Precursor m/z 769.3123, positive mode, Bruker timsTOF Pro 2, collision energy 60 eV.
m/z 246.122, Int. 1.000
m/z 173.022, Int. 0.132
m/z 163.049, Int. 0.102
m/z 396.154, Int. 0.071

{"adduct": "[2M+Na]+", "formula": "C19H23N3O5", "fragments": "246.122 C11H17N3NaO2+, 173.022 C8H6NaO3+, 163.049 C6H8N2NaO2+", "smiles": "COc1ccc(C(=O)N2CCCCC2c2nnc(C3CCCO3)o2)c(O)c1"}
